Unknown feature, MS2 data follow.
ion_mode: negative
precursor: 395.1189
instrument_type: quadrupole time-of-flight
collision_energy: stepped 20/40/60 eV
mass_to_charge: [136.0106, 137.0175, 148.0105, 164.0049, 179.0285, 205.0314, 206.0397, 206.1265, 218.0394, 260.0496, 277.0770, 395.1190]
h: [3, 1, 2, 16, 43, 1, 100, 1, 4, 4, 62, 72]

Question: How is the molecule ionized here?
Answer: [M-H]-
Question: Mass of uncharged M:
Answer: 396.1256
Question: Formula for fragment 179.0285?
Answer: C8H7N2OS-
Question: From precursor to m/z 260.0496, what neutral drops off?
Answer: C8H9NO
Question: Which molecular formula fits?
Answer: C20H20N4O3S
Question: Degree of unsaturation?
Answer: 13
Question: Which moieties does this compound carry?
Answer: amide; benzene ring; thiazole
Question: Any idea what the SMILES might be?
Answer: s1c(NC(=O)CCNC(=O)Cc2ccccc2)nc2ccc(NC(C)=O)cc12
